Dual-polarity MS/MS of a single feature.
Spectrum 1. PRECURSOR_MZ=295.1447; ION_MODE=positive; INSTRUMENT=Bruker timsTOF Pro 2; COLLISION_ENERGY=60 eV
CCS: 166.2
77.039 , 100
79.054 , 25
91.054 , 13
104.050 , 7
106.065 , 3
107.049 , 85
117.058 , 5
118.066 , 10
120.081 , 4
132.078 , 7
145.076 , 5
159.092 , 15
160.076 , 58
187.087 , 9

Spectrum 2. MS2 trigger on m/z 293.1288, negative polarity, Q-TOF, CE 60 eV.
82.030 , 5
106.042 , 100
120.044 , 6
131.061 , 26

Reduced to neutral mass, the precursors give 294.1374 from 295.1447 as [M+H]+; 294.1361 from 293.1288 as [M-H]-.
What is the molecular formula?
C18H18N2O2
Assign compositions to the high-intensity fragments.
from the [M+H]+ precursor, 160.076 C10H10NO+; 159.092 C10H11N2+; 107.049 C7H7O+; 79.054 C6H7+; 77.039 C6H5+
Translate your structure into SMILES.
Cc1coc(-c2cc(NCc3cccc(O)c3)ccc2C)n1
